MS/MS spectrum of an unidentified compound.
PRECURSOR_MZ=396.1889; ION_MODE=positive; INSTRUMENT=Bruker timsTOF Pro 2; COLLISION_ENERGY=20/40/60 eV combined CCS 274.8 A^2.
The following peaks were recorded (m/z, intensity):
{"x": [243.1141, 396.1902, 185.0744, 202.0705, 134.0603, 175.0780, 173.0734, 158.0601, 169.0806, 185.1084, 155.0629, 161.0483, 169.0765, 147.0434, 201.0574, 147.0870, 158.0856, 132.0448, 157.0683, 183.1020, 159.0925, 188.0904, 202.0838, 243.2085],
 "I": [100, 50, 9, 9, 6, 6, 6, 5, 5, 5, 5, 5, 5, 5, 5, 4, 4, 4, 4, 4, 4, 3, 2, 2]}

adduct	[M+H]+
formula	C20H24F3N3O2
smiles	Cn1cc(CNCC2(C(F)(F)F)CCC2)c(-c2ccc3c(c2)OCCCO3)n1
